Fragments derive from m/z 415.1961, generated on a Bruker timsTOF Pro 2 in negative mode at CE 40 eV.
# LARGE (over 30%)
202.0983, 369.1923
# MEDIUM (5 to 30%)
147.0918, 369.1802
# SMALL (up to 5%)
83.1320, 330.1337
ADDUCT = [M+HCOO]-
NEUTRAL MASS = 370.1980
PRECURSOR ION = C19H26F3N4O3-
FRAGMENTS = 369.1923 C18H24F3N4O-; 202.0983 C11H12N3O-; 147.0918 C9H11N2-
NEUTRAL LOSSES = CH2O2 (formic acid from the adduct) to 369.1923
FORMULA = C18H25F3N4O
RDBE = 7
GROUPS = urea; pyridine; pyrrolidine; trifluoromethyl
SMILES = O=C(NCc1ccnc(N2CCCC2)c1)NC1CCC(C(F)(F)F)CC1
